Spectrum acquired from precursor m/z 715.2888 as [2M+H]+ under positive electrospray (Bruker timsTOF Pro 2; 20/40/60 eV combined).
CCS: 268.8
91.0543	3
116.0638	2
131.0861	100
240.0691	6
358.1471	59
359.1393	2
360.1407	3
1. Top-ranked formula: C20H23NO3S
2. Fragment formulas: 358.1471 C20H24NO3S+; 240.0691 C11H14NO3S+; 131.0861 C10H11+
3. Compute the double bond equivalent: 10
4. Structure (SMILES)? CCS(=O)(=O)c1cccc(CC(=O)NCc2ccc(C3CC3)cc2)c1
